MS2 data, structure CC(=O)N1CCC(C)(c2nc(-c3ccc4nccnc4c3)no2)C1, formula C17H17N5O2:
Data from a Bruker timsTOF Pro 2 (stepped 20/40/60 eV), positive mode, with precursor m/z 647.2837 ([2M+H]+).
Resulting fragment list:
BIG PEAKS	324.1462 [C17H18N5O2+]
MID-SIZE PEAKS	84.0814 [C5H10N+] 282.1360 [C15H16N5O+]
SMALL PEAKS	126.0925 [C7H12NO+]
